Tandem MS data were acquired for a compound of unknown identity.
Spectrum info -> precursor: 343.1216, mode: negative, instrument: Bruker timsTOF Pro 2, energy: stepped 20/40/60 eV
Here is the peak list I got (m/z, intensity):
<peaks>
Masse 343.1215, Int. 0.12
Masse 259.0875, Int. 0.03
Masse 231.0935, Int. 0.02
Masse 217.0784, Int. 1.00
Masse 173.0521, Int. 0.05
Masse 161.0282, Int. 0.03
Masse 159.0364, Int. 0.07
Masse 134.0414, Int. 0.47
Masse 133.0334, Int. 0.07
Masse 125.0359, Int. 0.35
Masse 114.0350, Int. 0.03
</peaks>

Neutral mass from [M-H]-: 343.1216 + 1.0073 = 344.1289 Da.
Mass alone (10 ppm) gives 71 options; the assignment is C17H17FN4O3, error +1.2 ppm, RDBE 11.
Candidate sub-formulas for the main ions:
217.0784 C12H10FN2O-, loss of C5H6N2O2
173.0521 C10H6FN2-, loss of C7H10N2O3
159.0364 C9H4FN2-, loss of C8H12N2O3
134.0414 C8H5FN-, loss of C9H11N3O3
133.0334 C8H4FN-, loss of C9H12N3O3
125.0359 C5H5N2O2-, loss of C12H11FN2O
The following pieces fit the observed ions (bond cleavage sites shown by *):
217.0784 *C(C)CN(*)C(=O)c1cc2cc(F)ccc2[nH]1
134.0414 *c1cc2cc(F)ccc2[nH]1
133.0334 *c1cc2cc(F)ccc2[nH]1
125.0359 *CC(O*)c1nc(C)no1
Annotated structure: 5-fluoro-2-[(2R,6R)-2-methyl-6-(3-methyl-1,2,4-oxadiazol-5-yl)morpholine-4-carbonyl]-1H-indole (C17H17FN4O3), Cc1noc(C2CN(C(=O)c3cc4cc(F)ccc4[nH]3)CC(C)O2)n1
